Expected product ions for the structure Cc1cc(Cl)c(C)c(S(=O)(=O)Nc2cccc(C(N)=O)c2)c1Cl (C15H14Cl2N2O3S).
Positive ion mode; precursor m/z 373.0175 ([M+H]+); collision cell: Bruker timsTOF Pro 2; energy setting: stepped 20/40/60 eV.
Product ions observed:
80.050 -> 0.25
91.042 -> 0.29 (C6H5N+)
92.027 -> 0.03
92.050 -> 0.20 (C6H6N+)
93.058 -> 0.25 (C6H7N+)
102.047 -> 0.03 (C8H6+)
107.061 -> 0.42 (C6H7N2+)
108.046 -> 0.06
109.053 -> 0.16
117.046 -> 0.12
119.037 -> 0.29
120.045 -> 0.31 (C7H6NO+)
135.030 -> 0.06
135.056 -> 0.20 (C7H7N2O+)
136.064 -> 1.00 (C7H8N2O+)
151.051 -> 0.05
152.059 -> 0.07
355.991 -> 0.15 (C15H12Cl2NO3S+)
373.018 -> 0.66 (C15H15Cl2N2O3S+)
CCS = 182.8
